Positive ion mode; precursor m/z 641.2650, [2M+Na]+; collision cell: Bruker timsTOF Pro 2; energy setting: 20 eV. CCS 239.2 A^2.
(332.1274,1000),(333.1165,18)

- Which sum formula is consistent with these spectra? C16H20FNO4
